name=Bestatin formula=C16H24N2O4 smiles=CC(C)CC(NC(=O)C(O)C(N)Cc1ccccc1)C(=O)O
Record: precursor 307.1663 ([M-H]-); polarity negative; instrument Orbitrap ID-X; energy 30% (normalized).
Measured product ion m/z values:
- [91.0546, 7] "C7H7-"
- [114.0917, 29] "C6H12NO-"
- [130.0865, 100] "C6H12NO2-"
- [133.0651, 17] "C9H9O-"
- [144.1021, 40] "C7H14NO2-"
- [188.0917, 8] "C8H14NO4-"
- [263.1753, 14] "C15H23N2O2-"
- [307.1653, 55] "C16H23N2O4-"
